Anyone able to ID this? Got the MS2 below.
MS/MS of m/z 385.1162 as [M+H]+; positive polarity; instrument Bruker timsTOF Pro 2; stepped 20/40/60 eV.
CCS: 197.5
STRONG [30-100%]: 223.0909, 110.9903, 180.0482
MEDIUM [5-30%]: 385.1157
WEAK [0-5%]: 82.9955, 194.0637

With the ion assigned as [M+H]+, the free molecule has mass 385.1162 - 1.0073 = 384.1089.
Formula: C19H20N4OS2, +2.8 ppm, RDBE 12 (one of 159 candidates at 10 ppm).
Main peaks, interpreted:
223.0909 C11H15N2OS+, loss of C8H6N2S
180.0482 C9H10NOS+, loss of C10H11N3S
110.9903 C5H3OS+, loss of C14H18N4S
Bond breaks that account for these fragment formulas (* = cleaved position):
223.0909 *CN1CCC(NC(=O)c2ccsc2)CC1
110.9903 *C(=O)c1ccsc1
Confirmed: O=C(NC1CCN(Cc2nnc(-c3ccccc3)s2)CC1)c1ccsc1 (C19H20N4OS2).
